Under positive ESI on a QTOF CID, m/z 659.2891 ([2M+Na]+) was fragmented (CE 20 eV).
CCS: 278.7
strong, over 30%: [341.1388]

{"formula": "C16H19FN4O2", "fragments": "341.1388 C16H19FN4NaO2+"}
